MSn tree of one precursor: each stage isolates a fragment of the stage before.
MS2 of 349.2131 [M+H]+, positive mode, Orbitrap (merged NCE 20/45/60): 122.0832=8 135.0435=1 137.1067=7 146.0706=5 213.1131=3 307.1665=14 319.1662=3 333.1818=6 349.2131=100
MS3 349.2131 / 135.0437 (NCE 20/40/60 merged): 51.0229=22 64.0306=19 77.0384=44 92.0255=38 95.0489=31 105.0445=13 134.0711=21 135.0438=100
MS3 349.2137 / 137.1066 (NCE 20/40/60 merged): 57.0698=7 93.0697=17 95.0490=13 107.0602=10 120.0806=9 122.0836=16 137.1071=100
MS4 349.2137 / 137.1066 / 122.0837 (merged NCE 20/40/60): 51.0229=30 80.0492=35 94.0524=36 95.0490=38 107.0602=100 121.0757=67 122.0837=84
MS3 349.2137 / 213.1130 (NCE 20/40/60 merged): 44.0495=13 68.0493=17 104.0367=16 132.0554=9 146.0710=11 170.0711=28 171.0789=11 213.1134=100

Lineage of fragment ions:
C20H25N6+, minus C12H12N4 gives C8H13N2+, minus CH3 gives C7H10N2+
C20H25N6+, minus C8H12N2 gives C12H13N4+
Question: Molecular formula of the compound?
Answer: C20H24N6
Question: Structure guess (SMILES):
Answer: CC(C)(C)c1ccc(N2CC3CN(c4ccc(C#N)nc4)CC3C2)nn1
